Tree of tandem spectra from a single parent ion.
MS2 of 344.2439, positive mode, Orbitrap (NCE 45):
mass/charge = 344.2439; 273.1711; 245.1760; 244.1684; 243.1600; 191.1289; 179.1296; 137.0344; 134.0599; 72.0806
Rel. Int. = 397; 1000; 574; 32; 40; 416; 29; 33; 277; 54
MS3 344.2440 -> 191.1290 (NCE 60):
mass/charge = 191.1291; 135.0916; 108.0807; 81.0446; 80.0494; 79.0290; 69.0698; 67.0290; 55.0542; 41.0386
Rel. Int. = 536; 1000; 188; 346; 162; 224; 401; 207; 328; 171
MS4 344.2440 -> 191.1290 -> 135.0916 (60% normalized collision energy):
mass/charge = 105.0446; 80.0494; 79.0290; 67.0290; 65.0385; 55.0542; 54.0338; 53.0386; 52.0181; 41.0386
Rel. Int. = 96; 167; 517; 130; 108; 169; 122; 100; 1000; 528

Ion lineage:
C19H30N5O+ -(C9H15NO)-> C10H15N4+ -(C2H4N2)-> C8H11N2+
{"adduct": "[M+H]+", "formula": "C19H29N5O", "smiles": "O=C(C1CCN(c2cc(N3CCCCC3)ncn2)CC1)N1CCCC1"}
